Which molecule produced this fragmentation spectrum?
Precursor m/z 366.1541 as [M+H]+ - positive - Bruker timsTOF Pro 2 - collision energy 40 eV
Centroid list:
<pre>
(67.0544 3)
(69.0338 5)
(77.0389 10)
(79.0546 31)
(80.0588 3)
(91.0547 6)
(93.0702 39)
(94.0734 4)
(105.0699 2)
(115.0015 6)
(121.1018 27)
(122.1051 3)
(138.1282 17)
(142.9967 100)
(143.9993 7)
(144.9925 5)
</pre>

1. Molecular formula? C19H24FNO3S
2. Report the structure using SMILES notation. CC(CC(=O)N1CC2(CCC2)C1C1CC1)S(=O)(=O)c1ccc(F)cc1
